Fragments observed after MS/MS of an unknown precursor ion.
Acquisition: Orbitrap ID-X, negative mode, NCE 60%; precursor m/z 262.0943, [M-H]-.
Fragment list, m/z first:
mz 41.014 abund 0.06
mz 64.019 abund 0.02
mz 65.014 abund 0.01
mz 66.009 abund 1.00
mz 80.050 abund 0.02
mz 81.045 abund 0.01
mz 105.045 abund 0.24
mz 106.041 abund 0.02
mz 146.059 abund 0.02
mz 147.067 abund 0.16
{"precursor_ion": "C11H12N5O3-", "fragments": "147.067 C7H7N4-", "formula": "C11H13N5O3", "smiles": "Cc1cc(C)n2nc(C(=O)N(C)CC(=O)O)nc2n1"}
